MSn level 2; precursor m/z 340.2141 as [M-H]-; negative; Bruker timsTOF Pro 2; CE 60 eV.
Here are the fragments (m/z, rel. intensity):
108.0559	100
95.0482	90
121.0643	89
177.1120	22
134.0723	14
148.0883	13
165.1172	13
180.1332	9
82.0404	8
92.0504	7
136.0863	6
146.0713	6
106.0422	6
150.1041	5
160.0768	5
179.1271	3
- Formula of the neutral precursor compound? C19H27N5O
- What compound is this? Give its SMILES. Cc1nc(C2CCCCN2CC(=O)N(C)Cc2ccccc2C)n[nH]1
